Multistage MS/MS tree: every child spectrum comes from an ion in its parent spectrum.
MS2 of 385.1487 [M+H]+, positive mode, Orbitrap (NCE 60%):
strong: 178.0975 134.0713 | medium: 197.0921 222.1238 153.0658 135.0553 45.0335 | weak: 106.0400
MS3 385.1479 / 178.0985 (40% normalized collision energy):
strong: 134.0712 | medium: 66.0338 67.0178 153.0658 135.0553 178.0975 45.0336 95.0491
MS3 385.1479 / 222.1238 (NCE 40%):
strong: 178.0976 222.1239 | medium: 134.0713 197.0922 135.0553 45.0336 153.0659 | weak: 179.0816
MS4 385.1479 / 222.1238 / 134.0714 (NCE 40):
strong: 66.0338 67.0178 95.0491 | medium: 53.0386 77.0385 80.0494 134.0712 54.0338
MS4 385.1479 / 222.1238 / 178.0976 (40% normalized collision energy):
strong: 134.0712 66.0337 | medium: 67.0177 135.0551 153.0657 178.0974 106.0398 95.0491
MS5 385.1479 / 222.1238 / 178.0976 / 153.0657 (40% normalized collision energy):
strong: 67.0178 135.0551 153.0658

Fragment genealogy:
C17H20F3N4O3+, minus C6H4F3NO gives C11H16N3O2+, minus C4H8O2 gives C7H8N3+
C17H20F3N4O3+, minus C6H4F3NO gives C11H16N3O2+, minus C2H4O gives C9H12N3O+
{"formula": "C17H19F3N4O3", "smiles": "CC1Cc2c(C(=O)NCCOc3ncccc3C(F)(F)F)n[nH]c2C(C)O1"}
